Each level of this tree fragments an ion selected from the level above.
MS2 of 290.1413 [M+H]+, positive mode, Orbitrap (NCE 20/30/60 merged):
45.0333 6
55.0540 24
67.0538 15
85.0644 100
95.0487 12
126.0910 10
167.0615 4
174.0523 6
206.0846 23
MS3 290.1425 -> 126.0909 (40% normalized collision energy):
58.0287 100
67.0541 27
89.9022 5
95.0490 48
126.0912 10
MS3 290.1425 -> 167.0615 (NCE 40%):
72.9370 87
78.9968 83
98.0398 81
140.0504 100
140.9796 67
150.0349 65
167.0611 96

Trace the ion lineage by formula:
C13H24NO4S+ -(C6H12O3S)-> C7H12NO+
- Give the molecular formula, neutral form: C13H23NO4S
- Enter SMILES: C1CCCC1(C(=O)N(C)C1CC(OC)C1)S(C)(=O)=O
